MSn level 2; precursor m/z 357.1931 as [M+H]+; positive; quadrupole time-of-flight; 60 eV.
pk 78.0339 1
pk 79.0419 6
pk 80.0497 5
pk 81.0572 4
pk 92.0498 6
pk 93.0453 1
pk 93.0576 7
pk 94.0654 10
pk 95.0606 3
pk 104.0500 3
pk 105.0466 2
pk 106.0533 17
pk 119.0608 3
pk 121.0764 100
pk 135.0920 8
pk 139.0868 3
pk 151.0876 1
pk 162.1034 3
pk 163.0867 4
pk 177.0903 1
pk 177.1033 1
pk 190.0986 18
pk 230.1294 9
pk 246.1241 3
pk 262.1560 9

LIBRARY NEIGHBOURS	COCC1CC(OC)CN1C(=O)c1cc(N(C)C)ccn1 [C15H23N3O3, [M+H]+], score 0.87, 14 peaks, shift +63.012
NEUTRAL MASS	356.1848
FORMULA	C19H24N4O3
FRAGMENTS	190.0986 C10H12N3O+; 121.0764 C7H9N2+; 106.0533 C6H6N2+
NAME	2-[(2S,4R)-4-methoxy-2-[(pyridin-3-yloxy)methyl]pyrrolidine-1-carbonyl]-N,N-dimethylpyridin-4-amine
SMILES	COC1CC(COc2cccnc2)N(C(=O)c2cc(N(C)C)ccn2)C1
